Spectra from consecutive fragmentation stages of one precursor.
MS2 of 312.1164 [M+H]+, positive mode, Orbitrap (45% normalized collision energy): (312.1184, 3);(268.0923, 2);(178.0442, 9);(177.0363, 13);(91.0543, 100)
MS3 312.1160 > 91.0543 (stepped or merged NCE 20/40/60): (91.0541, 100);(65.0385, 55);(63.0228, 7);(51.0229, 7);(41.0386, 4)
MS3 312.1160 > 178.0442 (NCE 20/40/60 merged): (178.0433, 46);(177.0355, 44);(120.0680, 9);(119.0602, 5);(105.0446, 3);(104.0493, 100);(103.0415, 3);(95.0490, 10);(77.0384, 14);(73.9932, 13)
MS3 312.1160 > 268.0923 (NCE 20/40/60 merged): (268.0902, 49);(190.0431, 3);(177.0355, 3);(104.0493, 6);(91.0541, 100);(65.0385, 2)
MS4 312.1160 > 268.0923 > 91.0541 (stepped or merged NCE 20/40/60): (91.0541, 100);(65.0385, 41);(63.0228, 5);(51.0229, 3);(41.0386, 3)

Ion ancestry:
C17H18N3OS+ -(C10H11N3OS)-> C7H7+
C17H18N3OS+ -(C9H10O)-> C8H8N3S+
1. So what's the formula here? C17H17N3OS
2. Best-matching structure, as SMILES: OCCn1c(SCc2ccccc2)nnc1-c1ccccc1
3. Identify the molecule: 2-[3-(benzylsulfanyl)-5-phenyl-4H-1,2,4-triazol-4-yl]ethanol
